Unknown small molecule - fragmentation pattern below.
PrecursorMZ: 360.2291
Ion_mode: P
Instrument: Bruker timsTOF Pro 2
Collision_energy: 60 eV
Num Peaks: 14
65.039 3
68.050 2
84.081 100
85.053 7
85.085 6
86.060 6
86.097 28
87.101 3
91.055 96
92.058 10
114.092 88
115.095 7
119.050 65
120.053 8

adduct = [M+H]+
precursor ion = C20H30N3O3+
diagnostic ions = 84.081 = tetrahydropyridinium (piperidine type)
formula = C20H29N3O3
smiles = C(=O)(NC1CCN(C(=O)C2CN(CC)CCO2)CC1)c1ccccc1C
